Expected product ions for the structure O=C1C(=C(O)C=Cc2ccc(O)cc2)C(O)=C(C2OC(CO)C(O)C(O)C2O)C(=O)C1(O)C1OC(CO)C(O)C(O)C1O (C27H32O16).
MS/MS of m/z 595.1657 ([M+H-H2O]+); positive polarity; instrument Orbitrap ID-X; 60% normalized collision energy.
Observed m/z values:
| m/z | rel. int. | ion |
|---|---|---|
| 85.0283 | 18 | C4H5O2+ |
| 147.0440 | 35 |  |
| 169.0133 | 42 | C7H5O5+ |
| 181.0133 | 91 | C8H5O5+ |
| 193.0133 | 20 | C9H5O5+ |
| 199.0238 | 100 | C8H7O6+ |
| 221.0446 | 21 |  |
| 231.0291 | 18 |  |
| 247.0238 | 74 |  |
| 259.0240 | 27 |  |
| 265.0345 | 40 | C12H9O7+ |
| 277.0347 | 68 | C13H9O7+ |
